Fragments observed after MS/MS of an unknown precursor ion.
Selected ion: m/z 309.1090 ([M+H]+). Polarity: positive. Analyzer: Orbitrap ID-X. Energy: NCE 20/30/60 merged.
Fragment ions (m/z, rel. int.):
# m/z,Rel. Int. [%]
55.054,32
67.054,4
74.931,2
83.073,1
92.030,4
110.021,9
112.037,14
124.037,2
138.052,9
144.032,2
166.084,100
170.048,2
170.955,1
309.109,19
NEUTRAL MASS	308.1016
PRECURSOR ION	C12H17ClF3N4+
FRAGMENTS	166.084 C7H11F3N+; 112.037 C3H5F3N+; 55.054 C4H7+
FORMULA	C12H16ClF3N4
RDBE	5
GROUPS	tertiary amine, aniline nitrogen, piperidine, pyrimidine, trifluoromethyl, aryl chloride
SMILES	CN(c1ncc(Cl)cn1)C1CCN(CC(F)(F)F)CC1
